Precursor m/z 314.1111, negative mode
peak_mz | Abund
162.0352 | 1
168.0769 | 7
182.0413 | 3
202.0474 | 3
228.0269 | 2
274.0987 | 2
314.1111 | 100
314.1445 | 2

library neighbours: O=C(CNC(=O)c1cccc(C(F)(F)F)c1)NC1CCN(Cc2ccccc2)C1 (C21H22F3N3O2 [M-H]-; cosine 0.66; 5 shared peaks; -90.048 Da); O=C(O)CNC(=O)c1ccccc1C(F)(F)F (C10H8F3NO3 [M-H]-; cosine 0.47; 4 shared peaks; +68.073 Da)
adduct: [M-H]-
formula: C14H16F3N3O2
precursor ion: C14H15F3N3O2-
smiles: O=C(CNC(=O)c1cccc(C(F)(F)F)c1)NC1CCNC1
instrument: Orbitrap ID-X
collision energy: NCE 20%
